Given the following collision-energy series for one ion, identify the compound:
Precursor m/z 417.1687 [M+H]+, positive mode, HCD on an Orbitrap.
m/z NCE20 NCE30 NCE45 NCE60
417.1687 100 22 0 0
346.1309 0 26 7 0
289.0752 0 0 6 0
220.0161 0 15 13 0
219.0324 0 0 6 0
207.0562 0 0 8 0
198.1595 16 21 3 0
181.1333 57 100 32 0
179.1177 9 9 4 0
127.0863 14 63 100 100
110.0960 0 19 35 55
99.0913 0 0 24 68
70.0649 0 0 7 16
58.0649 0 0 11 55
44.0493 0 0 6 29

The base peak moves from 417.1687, C21H26ClN4O3+, at the lowest energy to 127.0863, C6H11N2O+, at the highest.
Question: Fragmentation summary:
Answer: 346.1309 C18H21ClN3O2+; 220.0161 C11H7ClNO2+; 198.1595 C10H20N3O+; 181.1333 C10H17N2O+; 127.0863 C6H11N2O+; 110.0960 C7H12N+; 99.0913 C5H11N2+; 70.0649 C4H8N+
Question: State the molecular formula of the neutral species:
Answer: C21H25ClN4O3
Question: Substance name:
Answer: 2-[2-(4-chlorophenyl)-1,3-oxazol-4-yl]-N-[1-(1-methyl-2-oxopyrrolidin-3-yl)piperidin-4-yl]acetamide
Question: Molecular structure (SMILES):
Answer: CN1CCC(N2CCC(NC(=O)Cc3coc(-c4ccc(Cl)cc4)n3)CC2)C1=O
